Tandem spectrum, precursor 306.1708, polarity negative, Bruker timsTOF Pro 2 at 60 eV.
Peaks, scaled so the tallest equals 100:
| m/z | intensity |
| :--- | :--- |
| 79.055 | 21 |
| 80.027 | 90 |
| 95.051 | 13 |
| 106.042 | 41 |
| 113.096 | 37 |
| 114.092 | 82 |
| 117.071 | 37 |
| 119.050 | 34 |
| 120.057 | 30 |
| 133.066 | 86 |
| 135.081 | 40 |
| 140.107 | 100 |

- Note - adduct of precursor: [M-H]-
- Provide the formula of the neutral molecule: C17H25NO4
- Resolved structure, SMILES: CC(C)C(C)C(=O)N1CCC(Cc2occc2C(=O)O)CC1
